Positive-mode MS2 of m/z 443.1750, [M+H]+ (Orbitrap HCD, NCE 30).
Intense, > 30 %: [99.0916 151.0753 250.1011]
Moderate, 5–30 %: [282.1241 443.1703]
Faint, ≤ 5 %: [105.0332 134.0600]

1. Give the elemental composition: C22H26N4O4S
2. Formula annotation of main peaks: 250.1011 C12H16N3OS+, 151.0753 C9H11O2+, 105.0332 C7H5O+, 99.0916 C5H11N2+
3. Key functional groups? methoxy, tertiary amine, urea, benzene ring, piperazine, furan, thiazole
4. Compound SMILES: COc1ccc(CNC(=O)N2CCN(Cc3nc(-c4ccco4)cs3)CC2)cc1OC
